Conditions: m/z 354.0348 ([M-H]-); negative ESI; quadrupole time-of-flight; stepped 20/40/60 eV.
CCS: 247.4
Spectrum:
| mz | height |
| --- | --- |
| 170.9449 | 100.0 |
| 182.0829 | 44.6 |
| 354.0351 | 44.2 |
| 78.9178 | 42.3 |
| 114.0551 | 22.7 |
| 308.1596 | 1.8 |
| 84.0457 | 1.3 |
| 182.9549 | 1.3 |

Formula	C15H18BrNO4
Rdbe	7
Groups	carboxylic acid; amide; benzene ring; pyrrolidine; aryl bromide
Smiles	O=C(O)C1CCN(C(=O)CCCOc2ccccc2Br)C1
